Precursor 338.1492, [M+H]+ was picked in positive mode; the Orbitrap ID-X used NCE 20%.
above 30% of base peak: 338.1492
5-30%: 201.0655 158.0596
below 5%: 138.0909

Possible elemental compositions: C13H20N7O2P (+0.9 ppm), C19H19N3O3 (-2.1 ppm), C13H24ClF4NO2 (-3.7 ppm); 25 CHNOPSFCl formulas within 5 ppm. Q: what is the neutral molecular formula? C19H19N3O3. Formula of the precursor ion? C19H20N3O3+. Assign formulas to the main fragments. 201.0655 C11H9N2O2+; 158.0596 C10H8NO+; 138.0909 C8H12NO+. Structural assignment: CCOc1ccccc1NC(=O)NCc1ccc(-c2ccco2)nc1.
